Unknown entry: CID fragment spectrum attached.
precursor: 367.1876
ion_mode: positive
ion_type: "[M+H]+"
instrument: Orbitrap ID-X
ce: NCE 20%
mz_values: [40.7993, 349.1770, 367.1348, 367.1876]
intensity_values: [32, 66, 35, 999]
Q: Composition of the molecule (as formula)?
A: C19H22N6O2
Q: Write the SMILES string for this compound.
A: CC1Cc2c(C(=O)NCc3cccnc3-n3ccnc3)nn(C)c2C(C)O1
